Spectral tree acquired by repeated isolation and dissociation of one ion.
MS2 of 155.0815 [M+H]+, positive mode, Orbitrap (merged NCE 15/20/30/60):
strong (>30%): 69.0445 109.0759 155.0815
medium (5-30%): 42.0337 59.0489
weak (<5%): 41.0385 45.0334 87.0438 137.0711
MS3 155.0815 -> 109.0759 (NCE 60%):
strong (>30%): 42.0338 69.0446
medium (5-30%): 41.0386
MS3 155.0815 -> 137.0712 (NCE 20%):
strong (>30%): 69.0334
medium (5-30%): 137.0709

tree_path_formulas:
C7H11N2O2+ -(CH2O2)-> C6H9N2+
C7H11N2O2+ -(H2O)-> C7H9N2O+
What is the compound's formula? C7H10N2O2. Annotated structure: c1cnn(C(C)(C)C(=O)O)c1.
